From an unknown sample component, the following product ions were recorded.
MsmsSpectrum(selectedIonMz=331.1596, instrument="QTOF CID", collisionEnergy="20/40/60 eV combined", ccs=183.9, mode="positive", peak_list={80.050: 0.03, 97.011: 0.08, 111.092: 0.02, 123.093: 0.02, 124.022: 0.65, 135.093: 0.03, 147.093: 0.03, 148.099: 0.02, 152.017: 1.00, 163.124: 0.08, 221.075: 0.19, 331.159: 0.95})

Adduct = [M+H]+
Formula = C17H22N4OS
Groups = amide; pyrrolidine; pyrazole; thiazole
Smiles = Cc1nn(C)c(C)c1C1CCCN1C(=O)c1cnc(C2CC2)s1
